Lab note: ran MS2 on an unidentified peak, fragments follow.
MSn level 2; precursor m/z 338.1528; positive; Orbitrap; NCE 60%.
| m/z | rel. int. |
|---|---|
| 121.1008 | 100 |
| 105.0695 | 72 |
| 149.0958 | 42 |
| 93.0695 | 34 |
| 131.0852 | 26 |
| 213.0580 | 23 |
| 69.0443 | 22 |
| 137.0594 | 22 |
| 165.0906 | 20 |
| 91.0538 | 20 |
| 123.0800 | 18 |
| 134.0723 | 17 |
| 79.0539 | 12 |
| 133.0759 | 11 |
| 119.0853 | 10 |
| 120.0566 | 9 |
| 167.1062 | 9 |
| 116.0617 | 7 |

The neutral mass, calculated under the [M+H]+ assumption, is 338.1528 - 1.0073 = 337.1455 Da.
We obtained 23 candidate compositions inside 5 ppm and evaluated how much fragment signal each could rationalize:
C16H23N3O3S -1.5 ppm, 100%
C10H24N7O2PS +1.6 ppm, 95%
C14H17F2N7O -2.2 ppm, 89%
C9H20FN9O2S +3.1 ppm, 95%
C13H24FN3O4S -4.8 ppm, 92%
C16H23N3O3S accounts for the largest share of fragment intensity and is selected (-1.5 ppm, RDBE 7).
Interpreting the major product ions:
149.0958 C10H13O+, loss of C6H11N3O2S
131.0852 C10H11+, loss of C6H13N3O3S
121.1008 C9H13+, loss of C7H11N3O3S
105.0695 C8H9+, loss of C8H15N3O3S
93.0695 C7H9+, loss of C9H15N3O3S
Parts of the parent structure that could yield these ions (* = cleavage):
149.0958 *c1ccc(OCC)c(C)c1C
105.0695 *c1ccc(*)c(C)c1C
It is 4-ethoxy-N-[3-(1H-imidazol-1-yl)propyl]-2,3-dimethylbenzene-1-sulfonamide, C16H23N3O3S; SMILES string CCOc1ccc(S(=O)(=O)NCCCn2ccnc2)c(C)c1C.
